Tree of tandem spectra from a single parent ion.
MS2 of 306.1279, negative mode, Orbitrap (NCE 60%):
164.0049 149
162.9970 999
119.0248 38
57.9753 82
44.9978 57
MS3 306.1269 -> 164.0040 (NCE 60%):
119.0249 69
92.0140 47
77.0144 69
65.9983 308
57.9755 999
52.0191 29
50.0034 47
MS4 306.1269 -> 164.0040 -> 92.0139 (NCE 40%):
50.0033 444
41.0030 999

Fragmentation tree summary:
C15H20N3O2S- -(C8H16NO)-> C7H4N2OS-
Adduct	[M-H]-
Formula	C15H21N3O2S
Class	Benzimidazoles
Smiles	CCOc1ccc2nc(SCCN3CCOCC3)[nH]c2c1
Name	Fabomotizole
